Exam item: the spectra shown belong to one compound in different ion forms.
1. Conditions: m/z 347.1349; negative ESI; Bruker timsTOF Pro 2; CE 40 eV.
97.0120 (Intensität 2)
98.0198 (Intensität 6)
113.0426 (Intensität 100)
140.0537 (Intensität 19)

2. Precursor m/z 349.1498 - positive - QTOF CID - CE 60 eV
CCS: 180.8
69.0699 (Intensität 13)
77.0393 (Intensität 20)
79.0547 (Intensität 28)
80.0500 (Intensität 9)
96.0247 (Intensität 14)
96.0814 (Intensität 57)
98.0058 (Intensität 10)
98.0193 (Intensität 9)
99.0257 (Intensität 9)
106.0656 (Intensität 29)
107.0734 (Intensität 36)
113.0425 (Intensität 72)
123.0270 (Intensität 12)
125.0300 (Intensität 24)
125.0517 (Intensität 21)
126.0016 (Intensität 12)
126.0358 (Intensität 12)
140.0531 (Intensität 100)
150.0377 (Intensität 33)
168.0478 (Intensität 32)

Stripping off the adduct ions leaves 348.1422 from 347.1349 as [M-H]-; 348.1425 from 349.1498 as [M+H]+.
1. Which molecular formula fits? C17H21FN4OS
2. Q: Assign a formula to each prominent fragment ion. from the [M-H]- precursor, 140.0537 C7H10NS-
3. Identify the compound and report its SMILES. CC(C)(C)c1ncsc1C(=O)NC1CCN(c2ncccc2F)C1
